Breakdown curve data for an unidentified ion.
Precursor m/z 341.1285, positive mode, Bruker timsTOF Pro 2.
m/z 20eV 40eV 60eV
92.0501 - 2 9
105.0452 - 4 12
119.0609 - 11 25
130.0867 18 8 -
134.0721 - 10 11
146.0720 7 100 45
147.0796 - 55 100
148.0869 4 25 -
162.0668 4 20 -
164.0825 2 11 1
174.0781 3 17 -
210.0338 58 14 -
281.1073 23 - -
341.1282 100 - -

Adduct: [M+H]+
Fragments: 281.1073 C12H17N4O2S+, 210.0338 C8H8N3O2S+, 148.0869 C8H10N3+, 146.0720 C8H8N3+, 134.0721 C7H8N3+, 130.0867 C6H12NO2+
Formula: C14H20N4O4S
Smiles: c1(S(=O)(=O)N(CCC)CC(=O)OC)cnc2c(c1)c(C)nn2C
Name: methyl 2-{N-propyl-1,3-dimethyl-1H-pyrazolo[3,4-b]pyridine-5-sulfonamido}acetate
